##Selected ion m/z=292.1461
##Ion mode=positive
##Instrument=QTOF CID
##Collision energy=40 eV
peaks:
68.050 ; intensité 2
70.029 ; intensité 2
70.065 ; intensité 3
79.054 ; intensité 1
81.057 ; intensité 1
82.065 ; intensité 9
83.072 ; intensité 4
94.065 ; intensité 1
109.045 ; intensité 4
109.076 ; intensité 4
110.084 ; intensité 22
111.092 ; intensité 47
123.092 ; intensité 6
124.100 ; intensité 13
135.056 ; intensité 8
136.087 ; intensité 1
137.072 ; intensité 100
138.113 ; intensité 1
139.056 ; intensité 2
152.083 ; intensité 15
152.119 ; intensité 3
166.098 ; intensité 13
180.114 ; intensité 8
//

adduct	[M+H]+
neutral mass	291.1383
candidate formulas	C15H18FN3O2 (+1.8 ppm), C13H23FNO3P (-3.9 ppm), C10H21N5O3S (+7.9 ppm); 18 CHNOPSFCl formulas within 10 ppm
formula	C15H18FN3O2
fragments	111.092 C6H11N2+; 110.084 C6H10N2+; 109.076 C6H9N2+; 109.045 C7H6F+
diagnostic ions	109.045 = fluorobenzyl
name	N-[2-(3-fluorophenoxy)ethyl]-1,3,5-trimethyl-1H-pyrazole-4-carboxamide
smiles	Cc1nn(C)c(C)c1C(=O)NCCOc1cccc(F)c1
